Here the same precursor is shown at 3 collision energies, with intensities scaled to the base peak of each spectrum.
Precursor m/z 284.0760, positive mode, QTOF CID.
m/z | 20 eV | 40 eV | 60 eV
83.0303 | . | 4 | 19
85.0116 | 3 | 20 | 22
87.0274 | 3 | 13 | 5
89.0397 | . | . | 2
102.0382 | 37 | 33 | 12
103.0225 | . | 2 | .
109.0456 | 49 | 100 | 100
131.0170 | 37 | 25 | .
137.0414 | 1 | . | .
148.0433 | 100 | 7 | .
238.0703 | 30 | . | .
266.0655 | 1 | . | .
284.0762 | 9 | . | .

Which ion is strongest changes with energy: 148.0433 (C5H10NO2S+) at the low end, 109.0456 (C7H6F+) at the high end.
Which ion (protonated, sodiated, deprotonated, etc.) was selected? [M+H]+. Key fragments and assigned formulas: 238.0703 C12H13FNOS+; 148.0433 C5H10NO2S+; 109.0456 C7H6F+; 102.0382 C4H8NS+; 87.0274 C4H7S+. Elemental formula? C13H14FNO3S. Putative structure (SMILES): O=C(Cc1ccccc1F)NC1(C(=O)O)CCSC1.
